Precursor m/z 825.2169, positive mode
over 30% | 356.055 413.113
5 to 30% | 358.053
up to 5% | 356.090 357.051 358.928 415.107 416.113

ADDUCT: [2M+H]+
FORMULA: C19H17ClN6O3
INSTRUMENT: Bruker timsTOF Pro 2
COLLISION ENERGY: 40 eV
CCS: 283.5
